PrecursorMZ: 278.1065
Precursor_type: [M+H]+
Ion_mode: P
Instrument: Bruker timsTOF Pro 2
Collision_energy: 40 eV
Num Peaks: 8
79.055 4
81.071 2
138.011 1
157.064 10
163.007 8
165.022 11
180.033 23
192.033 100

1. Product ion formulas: 192.033 C9H7ClN3+, 180.033 C8H7ClN3+, 165.022 C8H6ClN2+
2. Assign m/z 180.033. C8H7ClN3+
3. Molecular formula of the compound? C14H16ClN3O
4. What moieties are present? alcohol, benzene ring, pyrimidine, aryl chloride
5. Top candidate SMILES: n1cnc(NCCC2(CO)CC2)c2ccc(Cl)cc12
6. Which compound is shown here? (1-{2-[(7-chloroquinazolin-4-yl)amino]ethyl}cyclopropyl)methanol
